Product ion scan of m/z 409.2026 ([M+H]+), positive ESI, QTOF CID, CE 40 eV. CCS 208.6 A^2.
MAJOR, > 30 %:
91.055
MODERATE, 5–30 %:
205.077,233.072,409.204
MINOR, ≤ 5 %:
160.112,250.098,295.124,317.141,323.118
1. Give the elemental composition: C26H24N4O
2. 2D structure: O=C(NC1CCN(Cc2ccccc2)C1)c1cc(-c2cccnc2)nc2ccccc12
3. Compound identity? N-(1-benzylpyrrolidin-3-yl)-2-(pyridin-3-yl)quinoline-4-carboxamide
